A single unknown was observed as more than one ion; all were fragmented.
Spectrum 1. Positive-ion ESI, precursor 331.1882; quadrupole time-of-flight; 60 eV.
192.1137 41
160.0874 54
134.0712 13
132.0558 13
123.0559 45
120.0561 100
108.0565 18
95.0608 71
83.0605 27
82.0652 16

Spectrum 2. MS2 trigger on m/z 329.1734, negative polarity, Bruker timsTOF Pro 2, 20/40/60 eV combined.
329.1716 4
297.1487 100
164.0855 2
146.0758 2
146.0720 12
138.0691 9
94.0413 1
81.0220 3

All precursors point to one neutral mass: 330.1809 from 331.1882 as [M+H]+; 330.1807 from 329.1734 as [M-H]-.
Formula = C16H22N6O2
Fragments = from the [M+H]+ precursor, 192.1137 C10H14N3O+; 160.0874 C9H10N3+; 123.0559 C6H7N2O+; 120.0561 C6H6N3+; 95.0608 C5H7N2+
Smiles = COC1CC(CNC(=O)Cn2cncc2C)N(c2ccncn2)C1
Name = N-{[(2R,4R)-4-methoxy-1-(pyrimidin-4-yl)pyrrolidin-2-yl]methyl}-2-(5-methyl-1H-imidazol-1-yl)acetamide
